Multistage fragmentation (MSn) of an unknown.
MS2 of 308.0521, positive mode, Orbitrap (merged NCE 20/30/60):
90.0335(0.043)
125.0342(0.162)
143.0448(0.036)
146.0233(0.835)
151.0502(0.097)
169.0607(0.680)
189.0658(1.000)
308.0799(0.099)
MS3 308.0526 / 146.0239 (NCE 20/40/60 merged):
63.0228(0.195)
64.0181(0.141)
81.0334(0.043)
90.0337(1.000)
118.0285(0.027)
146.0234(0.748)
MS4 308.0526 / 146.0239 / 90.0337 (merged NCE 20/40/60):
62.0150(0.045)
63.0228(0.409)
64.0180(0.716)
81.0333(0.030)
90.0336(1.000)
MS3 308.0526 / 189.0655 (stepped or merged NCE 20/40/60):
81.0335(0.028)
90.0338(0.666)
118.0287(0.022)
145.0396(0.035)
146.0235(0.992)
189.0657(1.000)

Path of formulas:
C13H14N3O2S2+, minus C5H10N2S2 gives C8H4NO2+, minus C2O2 gives C6H4N+
C13H14N3O2S2+, minus C3H5NS2 gives C10H9N2O2+
1. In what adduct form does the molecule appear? [M+H]+
2. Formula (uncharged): C13H13N3O2S2
3. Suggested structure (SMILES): O=c1[nH]c2ccccc2c(=O)n1CCSC1=NCCS1
4. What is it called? 3-[2-(4,5-dihydro-1,3-thiazol-2-ylsulfanyl)ethyl]-2,4(1H,3H)-quinazolinedione
